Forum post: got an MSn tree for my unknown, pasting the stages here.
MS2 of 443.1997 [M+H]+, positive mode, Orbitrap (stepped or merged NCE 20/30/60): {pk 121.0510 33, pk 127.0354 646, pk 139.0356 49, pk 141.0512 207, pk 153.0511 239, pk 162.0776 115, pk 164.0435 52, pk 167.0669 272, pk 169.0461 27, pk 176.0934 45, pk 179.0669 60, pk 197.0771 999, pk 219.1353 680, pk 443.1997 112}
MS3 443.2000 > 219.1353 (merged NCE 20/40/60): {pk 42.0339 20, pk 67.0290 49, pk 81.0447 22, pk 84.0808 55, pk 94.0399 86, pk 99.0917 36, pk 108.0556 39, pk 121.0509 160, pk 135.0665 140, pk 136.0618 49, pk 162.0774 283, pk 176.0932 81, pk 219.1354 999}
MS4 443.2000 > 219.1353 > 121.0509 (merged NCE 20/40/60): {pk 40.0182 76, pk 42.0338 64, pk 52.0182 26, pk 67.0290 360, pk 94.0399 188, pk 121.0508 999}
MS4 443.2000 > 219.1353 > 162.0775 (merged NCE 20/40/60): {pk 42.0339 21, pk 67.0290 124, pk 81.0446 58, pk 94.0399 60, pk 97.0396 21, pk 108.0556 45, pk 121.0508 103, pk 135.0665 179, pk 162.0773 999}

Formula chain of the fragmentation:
C22H25F2N6O2+ -(C12H10F2O2)-> C10H15N6+ -(C5H10N2)-> C5H5N4+
C22H25F2N6O2+ -(C12H10F2O2)-> C10H15N6+ -(C3H7N)-> C7H8N5+
1. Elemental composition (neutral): C22H24F2N6O2
2. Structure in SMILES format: CC1CN(C(=O)C2(c3ccc(F)cc3F)CCOCC2)CCN1c1nccn2cnnc12
